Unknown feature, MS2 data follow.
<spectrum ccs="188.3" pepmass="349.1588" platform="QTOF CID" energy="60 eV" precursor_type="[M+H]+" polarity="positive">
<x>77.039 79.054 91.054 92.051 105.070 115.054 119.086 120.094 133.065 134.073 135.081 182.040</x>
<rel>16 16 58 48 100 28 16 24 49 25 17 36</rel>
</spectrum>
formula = C18H24N2O3S
smiles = CCOc1cc(C)c(C(C)C)cc1S(=O)(=O)NCc1ccccn1
